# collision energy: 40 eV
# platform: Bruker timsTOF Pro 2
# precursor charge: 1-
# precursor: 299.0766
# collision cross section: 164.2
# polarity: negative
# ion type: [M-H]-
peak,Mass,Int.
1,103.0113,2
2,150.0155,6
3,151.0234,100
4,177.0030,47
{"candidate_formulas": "C12H11F3N4O2 (+1.6 ppm), C11H16ClF3N2O2 (-4.5 ppm), C15H10F2N4O (+5.4 ppm), C11H15F3O6 (+6.0 ppm); 49 CHNOPSFCl formulas within 10 ppm", "formula": "C12H11F3N4O2", "precursor_ion": "C12H10F3N4O2-", "smiles": "COC(C(=O)Nc1nnc(C(F)(F)F)[nH]1)c1ccccc1"}
